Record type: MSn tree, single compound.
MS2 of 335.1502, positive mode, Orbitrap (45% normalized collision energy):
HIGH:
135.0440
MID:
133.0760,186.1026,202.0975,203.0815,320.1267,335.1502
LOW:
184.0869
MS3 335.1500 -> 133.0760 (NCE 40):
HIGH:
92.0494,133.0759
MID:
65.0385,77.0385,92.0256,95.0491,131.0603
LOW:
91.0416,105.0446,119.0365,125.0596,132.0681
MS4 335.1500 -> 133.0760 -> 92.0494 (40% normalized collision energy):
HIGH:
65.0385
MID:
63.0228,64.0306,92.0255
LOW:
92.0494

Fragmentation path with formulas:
C19H19N4O2+ -(C11H10N2O2)-> C8H9N2+ -(C2H3N)-> C6H6N+
adduct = [M+H]+
formula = C19H18N4O2
smiles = COc1ccc(-c2nc(CCn3c(C)nc4ccccc43)no2)cc1
